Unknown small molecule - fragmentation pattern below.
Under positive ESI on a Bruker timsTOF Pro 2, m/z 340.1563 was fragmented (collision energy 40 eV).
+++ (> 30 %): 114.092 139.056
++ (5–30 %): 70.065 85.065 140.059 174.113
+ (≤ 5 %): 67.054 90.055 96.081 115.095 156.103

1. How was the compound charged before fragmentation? [M+H]+
2. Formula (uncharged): C17H22FNO5
3. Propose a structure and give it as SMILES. C(CN(CC1CCCO1)C(=O)Cc1ccc(OC)c(F)c1)C(=O)O
